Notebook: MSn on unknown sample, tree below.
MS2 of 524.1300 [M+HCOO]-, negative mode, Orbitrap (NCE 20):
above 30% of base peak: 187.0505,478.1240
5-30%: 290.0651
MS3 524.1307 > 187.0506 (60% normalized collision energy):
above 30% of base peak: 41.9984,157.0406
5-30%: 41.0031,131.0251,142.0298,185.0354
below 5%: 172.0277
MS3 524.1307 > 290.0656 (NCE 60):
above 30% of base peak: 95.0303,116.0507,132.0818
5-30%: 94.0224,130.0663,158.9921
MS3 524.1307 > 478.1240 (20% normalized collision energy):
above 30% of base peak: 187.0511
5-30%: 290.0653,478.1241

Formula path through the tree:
C26H23FN3O6S- -(C16H16FNO4S)-> C10H7N2O2-
C26H23FN3O6S- -(C11H10N2O4)-> C15H13FNO2S-
C26H23FN3O6S- -(CH2O2)-> C25H21FN3O4S-
formula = C25H22FN3O4S
smiles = CC1Cc2ccccc2N1S(=O)(=O)c1ccc(F)c(C(=O)Nc2ccc3c(c2)CCC(=O)N3)c1
